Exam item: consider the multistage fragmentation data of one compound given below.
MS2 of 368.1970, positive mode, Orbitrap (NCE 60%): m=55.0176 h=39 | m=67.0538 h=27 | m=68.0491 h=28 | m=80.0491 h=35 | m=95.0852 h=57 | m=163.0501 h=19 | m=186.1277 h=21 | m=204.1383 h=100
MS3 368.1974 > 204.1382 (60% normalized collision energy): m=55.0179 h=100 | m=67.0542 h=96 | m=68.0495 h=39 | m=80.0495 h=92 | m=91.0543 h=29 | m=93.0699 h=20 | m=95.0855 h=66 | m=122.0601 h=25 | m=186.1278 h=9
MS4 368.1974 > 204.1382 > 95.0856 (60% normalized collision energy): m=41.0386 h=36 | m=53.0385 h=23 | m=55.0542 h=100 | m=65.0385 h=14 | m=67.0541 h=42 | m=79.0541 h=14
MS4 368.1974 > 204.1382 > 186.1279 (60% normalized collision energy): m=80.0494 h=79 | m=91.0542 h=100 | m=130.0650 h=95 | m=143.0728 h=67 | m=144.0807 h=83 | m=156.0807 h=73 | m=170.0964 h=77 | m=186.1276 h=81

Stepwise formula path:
C21H26N3O3+ -(C8H8N2O2)-> C13H18NO+ -(C6H7NO)-> C7H11+
C21H26N3O3+ -(C8H8N2O2)-> C13H18NO+ -(H2O)-> C13H16N+
Adduct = [M+H]+
Formula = C21H25N3O3
Smiles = O=C(CC1(Cn2cccc2)CCCCC1)Nc1ccc2c(c1)OCC(=O)N2
